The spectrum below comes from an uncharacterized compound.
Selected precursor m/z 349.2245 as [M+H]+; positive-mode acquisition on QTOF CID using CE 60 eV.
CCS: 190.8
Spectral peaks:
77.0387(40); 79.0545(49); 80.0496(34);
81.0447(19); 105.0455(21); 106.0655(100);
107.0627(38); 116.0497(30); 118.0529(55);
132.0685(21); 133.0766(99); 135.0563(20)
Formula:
C18H28N4O3
Structure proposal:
C1CN(C(=O)c2c[nH]nc2C2CCOCC2)CCN1CC1CCOC1
